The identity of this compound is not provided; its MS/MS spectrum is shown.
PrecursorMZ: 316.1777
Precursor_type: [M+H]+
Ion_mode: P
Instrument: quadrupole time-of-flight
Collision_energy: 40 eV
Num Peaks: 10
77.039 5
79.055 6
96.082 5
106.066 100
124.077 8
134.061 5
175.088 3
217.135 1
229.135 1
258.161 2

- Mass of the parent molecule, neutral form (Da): 315.1695
- Elemental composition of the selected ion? C16H22N5O2+
- Peak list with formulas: 175.088 C10H11N2O+, 134.061 C8H8NO+, 124.077 C7H10NO+, 106.066 C7H8N+, 96.082 C6H10N+, 79.055 C6H7+, 77.039 C6H5+
- What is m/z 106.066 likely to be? C7H8N+
- Which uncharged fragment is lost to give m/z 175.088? C6H11N3O
- Best-fit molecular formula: C16H21N5O2
- RDB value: 9
- List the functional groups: amide, alcohol, pyridine, piperidine
- SMILES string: CCc1ccnc(C(=O)N2CCCC(O)(Cn3ccnn3)C2)c1
